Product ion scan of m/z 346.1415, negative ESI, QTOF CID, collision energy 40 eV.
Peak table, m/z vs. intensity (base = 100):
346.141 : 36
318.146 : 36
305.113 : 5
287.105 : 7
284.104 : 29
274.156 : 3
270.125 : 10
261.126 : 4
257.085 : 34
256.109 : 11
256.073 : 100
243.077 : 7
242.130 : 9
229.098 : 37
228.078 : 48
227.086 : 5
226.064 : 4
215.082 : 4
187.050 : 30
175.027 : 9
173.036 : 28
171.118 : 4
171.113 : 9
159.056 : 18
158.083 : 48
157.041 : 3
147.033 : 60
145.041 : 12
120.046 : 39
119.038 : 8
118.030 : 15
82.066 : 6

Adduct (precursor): [M-H]-
Formula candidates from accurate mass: C8H23F2N9S2 (+0.5 ppm), C17H21N3O5 (+1.9 ppm), C12H21F4N3O4 (+5.6 ppm), C16H22N5O2P (-6.7 ppm), C22H21NO3 (-9.7 ppm); 60 CHNOPSFCl formulas within 10 ppm
Elemental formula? C17H21N3O5
Assigned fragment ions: 256.073 C13H10N3O3-; 229.098 C13H13N2O2-; 228.078 C12H10N3O2-; 147.033 C8H5NO2-; 120.046 C7H6NO-
Translate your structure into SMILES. CNC(=O)C1(COC)CCCN1C(=O)c1ccc2c(c1)OCC(=O)N2
Name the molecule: 2-(methoxymethyl)-N-methyl-1-(3-oxo-3,4-dihydro-2H-1,4-benzoxazine-7-carbonyl)pyrrolidine-2-carboxamide
